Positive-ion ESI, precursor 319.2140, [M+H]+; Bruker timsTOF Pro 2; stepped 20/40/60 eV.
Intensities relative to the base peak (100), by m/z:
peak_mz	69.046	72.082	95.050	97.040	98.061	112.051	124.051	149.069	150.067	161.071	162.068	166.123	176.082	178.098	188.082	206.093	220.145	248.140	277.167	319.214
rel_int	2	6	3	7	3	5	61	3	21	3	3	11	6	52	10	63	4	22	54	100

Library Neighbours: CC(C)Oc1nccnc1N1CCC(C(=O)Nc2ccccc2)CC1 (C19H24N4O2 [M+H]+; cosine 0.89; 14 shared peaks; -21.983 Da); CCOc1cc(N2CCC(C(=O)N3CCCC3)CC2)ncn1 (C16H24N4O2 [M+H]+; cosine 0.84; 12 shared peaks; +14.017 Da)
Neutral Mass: 318.2056
Formula: C17H26N4O2
Fragments: 277.167 C14H21N4O2+, 206.093 C10H12N3O2+, 124.051 C5H6N3O+
Smiles: CC(C)Oc1nccnc1N1CCC(C(=O)N2CCCC2)CC1
